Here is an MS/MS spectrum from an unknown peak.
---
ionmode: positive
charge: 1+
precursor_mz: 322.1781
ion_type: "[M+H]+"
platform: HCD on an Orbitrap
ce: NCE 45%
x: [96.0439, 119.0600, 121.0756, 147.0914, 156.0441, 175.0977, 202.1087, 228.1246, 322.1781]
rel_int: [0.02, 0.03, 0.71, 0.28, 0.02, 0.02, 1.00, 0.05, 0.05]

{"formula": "C17H19N7", "smiles": "Cc1cnn(-c2cc(N3CCN(c4ccccn4)CC3)ncn2)c1"}
